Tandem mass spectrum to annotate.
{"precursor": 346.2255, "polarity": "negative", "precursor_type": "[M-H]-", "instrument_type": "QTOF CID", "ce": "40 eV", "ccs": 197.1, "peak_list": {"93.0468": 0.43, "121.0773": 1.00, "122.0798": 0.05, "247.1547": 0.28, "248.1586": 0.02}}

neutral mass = 347.2321
precursor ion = C18H28N5O2-
fragments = 247.1547 C13H19N4O-; 121.0773 C7H9N2-; 93.0468 C5H5N2-
formula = C18H29N5O2
rdbe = 7
groups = amide; urea; piperidine; pyrimidine
smiles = CC(C)c1ncncc1C(=O)NC1CCN(C(=O)NC(C)(C)C)CC1
